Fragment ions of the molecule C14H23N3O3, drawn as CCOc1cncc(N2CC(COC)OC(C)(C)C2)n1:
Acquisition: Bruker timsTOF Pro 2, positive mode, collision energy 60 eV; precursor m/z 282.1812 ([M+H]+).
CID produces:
69.046 : 231 C3H5N2+ | 80.050 : 233 C5H6N+ | 81.046 : 269 C4H5N2+ | 94.065 : 487 C6H8N+ | 95.024 : 315 C4H3N2O+ | 95.061 : 412 C5H7N2+ | 96.056 : 532 C4H6N3+ | 121.077 : 241 | 124.051 : 1000 C5H6N3O+ | 134.072 : 292 C7H8N3+ | 136.051 : 274 C6H6N3O+ | 150.067 : 654 C7H8N3O+.
